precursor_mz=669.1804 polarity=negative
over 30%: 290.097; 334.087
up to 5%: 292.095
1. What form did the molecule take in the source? [2M-H]-
2. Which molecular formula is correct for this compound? C15H17N3O4S
3. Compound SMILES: CC(C)(C(=O)O)c1ccc(S(=O)(=O)NCc2ncccn2)cc1
4. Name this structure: 2-methyl-2-(4-{[(pyrimidin-2-yl)methyl]sulfamoyl}phenyl)propanoic acid
5. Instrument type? Bruker timsTOF Pro 2
6. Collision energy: 20 eV
7. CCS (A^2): 244.6
